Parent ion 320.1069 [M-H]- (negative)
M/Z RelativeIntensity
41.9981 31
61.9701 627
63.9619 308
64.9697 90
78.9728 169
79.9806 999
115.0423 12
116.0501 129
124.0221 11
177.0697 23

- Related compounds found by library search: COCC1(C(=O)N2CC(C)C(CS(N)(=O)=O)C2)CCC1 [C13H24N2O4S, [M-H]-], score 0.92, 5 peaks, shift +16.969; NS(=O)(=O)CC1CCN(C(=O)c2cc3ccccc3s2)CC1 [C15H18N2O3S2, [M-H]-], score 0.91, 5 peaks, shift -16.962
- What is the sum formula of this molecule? C15H19N3O3S
- Calculated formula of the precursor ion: C15H18N3O3S-
- The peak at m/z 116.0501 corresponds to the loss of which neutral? C7H12N2O3S
- Which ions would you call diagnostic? 41.9981 = cyanate
- Functional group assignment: amide; sulfonamide; benzene ring; indole; piperidine
- Propose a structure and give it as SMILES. NS(=O)(=O)CC1CCCN(C(=O)c2cc3ccccc3[nH]2)C1
- Instrument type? Orbitrap ID-X
- Energy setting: NCE 60%
